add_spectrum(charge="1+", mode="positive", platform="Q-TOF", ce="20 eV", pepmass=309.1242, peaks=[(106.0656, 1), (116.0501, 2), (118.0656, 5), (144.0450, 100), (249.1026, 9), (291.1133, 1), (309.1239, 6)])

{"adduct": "[M+H]+", "candidate_formulas": "C18H16N2O3 (+2.7 ppm), C8H17FN8O2S (-3.2 ppm), C9H19F3N2O6 (-8.4 ppm); 44 CHNOPSFCl formulas within 10 ppm", "formula": "C18H16N2O3", "fragments": "249.1026 C16H13N2O+, 144.0450 C9H6NO+, 118.0656 C8H8N+", "neutral_losses": "C2H4O2 (acetic acid) to 249.1026", "smiles": "O=C(O)CCc1ccc(NC(=O)c2cccc3cc[nH]c23)cc1"}
